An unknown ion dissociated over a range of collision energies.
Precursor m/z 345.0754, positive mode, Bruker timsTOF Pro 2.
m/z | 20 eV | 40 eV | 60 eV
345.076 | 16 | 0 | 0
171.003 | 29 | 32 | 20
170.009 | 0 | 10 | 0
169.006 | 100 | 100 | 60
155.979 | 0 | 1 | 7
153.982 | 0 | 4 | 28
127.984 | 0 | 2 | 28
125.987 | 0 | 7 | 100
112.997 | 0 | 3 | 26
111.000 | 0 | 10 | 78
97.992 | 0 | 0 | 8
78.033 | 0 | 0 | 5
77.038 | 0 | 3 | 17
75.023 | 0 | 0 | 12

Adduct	[M+H]+
Fragments	169.006 C8H6ClO2+; 111.000 C6H4Cl+; 77.038 C6H5+; 75.023 C6H3+
Formula	C16H13ClN4O3
Smiles	COc1ccc(Cl)cc1C(=O)NCc1nc(-c2ccccn2)no1
